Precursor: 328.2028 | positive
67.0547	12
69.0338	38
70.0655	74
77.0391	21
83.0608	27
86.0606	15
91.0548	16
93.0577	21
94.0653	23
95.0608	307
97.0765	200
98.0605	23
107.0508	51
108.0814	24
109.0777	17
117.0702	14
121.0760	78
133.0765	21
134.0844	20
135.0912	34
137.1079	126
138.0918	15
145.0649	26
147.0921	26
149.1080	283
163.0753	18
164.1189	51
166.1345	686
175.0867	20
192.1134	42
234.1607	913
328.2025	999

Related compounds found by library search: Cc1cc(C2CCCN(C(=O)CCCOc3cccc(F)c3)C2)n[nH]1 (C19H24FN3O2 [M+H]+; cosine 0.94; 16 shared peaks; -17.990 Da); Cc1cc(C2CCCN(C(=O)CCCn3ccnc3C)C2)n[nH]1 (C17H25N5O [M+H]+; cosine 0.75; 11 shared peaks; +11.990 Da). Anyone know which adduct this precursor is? [M+H]+. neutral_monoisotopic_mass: 327.1947. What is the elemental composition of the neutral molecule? C19H25N3O2. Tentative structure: Cc1cc(C2CCCN(C(=O)CCCOc3ccccc3)C2)n[nH]1. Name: 1-[3-(5-methyl-1H-pyrazol-3-yl)piperidin-1-yl]-4-phenoxybutan-1-one. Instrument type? Bruker timsTOF Pro 2. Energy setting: stepped 20/40/60 eV. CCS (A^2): 169.2.
